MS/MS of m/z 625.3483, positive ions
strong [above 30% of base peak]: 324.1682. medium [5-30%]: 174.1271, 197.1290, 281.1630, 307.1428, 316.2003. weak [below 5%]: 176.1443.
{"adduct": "[2M+Na]+", "formula": "C17H23N3O2", "precursor_ion": "C34H46N6NaO4+", "smiles": "NC(=O)NC1(C(=O)N2CCCC2CCc2ccccc2)CC1", "name": "{1-[2-(2-phenylethyl)pyrrolidine-1-carbonyl]cyclopropyl}urea", "instrument": "Bruker timsTOF Pro 2", "collision_energy": "60 eV", "ccs": "247.9"}
